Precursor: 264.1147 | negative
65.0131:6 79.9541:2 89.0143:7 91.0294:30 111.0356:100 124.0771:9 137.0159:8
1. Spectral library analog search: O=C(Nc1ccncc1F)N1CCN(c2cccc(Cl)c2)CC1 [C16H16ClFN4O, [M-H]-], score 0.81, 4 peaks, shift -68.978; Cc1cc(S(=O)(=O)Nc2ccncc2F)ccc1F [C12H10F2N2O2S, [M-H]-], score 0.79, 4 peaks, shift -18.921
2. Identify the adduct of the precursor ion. [M-H]-
3. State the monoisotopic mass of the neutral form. 265.1227
4. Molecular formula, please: C13H16FN3O2
5. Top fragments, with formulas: 137.0159 C6H2FN2O-; 124.0771 C7H10NO-; 111.0356 C5H4FN2-; 91.0294 C5H3N2-; 89.0143 C5HN2-; 65.0131 C3HN2-
6. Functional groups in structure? urea; pyridine; morpholine; aryl fluoride
7. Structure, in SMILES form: O=C(Nc1ccncc1F)N1CCOCC1C1CC1
8. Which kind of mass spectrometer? Bruker timsTOF Pro 2
9. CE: 60 eV
10. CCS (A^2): 172.2
